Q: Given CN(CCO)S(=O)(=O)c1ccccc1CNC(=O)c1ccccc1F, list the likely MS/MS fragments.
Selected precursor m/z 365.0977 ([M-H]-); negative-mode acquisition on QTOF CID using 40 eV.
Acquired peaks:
{"productMz": [63.9618, 64.9711, 75.0239, 77.0398, 93.9966, 95.0305, 104.0500, 132.0452, 138.0231, 141.0014, 205.0521, 205.0573, 206.0602, 207.0683, 208.0751, 222.0550, 228.0830, 321.0740],
 "rel_int": [2, 16, 10, 3, 8, 100, 10, 14, 7, 4, 22, 4, 8, 14, 14, 4, 8, 5]}
Collision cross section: 178.8
